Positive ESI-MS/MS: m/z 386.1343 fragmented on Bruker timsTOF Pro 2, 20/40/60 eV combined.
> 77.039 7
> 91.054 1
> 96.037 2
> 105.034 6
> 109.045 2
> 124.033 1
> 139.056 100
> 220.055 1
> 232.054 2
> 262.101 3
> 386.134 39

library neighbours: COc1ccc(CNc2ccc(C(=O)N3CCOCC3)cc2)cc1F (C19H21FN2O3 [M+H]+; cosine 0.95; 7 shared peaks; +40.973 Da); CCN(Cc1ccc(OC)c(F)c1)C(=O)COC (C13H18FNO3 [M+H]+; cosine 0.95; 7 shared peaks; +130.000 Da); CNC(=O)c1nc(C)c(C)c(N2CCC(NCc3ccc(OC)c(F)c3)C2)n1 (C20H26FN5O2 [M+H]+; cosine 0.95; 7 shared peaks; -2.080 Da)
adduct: [M+H]+
candidate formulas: C15H15F4N7O (-1.0 ppm), C10H21F2N9OS2 (-2.2 ppm), C20H20FN3O2S (+2.6 ppm), C20H23N3OS2 (-3.2 ppm), C12H19F4N7OS (-9.8 ppm); 121 CHNOPSFCl formulas within 10 ppm
formula: C20H20FN3O2S
fragments: 139.056 C8H8FO+; 105.034 C7H5O+; 77.039 C6H5+
groups: methoxy; thioether; benzene ring; aryl fluoride
smiles: c1ccc(-c2nnc(SCc3ccc(OC)c(F)c3)n2CC=C)c(OC)c1
